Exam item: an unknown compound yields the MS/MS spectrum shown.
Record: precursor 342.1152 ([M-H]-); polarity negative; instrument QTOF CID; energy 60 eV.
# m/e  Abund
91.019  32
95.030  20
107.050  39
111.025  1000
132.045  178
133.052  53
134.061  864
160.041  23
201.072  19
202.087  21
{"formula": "C19H18FNO4", "smiles": "Cc1cc(CNC(=O)C2(C(=O)O)CC2)ccc1Oc1ccc(F)cc1", "name": "1-({[4-(4-fluorophenoxy)-3-methylphenyl]methyl}carbamoyl)cyclopropane-1-carboxylic acid"}
